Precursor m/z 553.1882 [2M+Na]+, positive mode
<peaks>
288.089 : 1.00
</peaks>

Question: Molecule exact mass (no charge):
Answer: 265.0997
Question: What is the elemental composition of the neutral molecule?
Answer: C11H15N5OS
Question: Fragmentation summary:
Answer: 288.089 C11H15N5NaOS+
Question: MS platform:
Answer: Bruker timsTOF Pro 2
Question: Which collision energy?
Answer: 20/40 eV combined
Question: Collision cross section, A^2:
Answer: 258.5
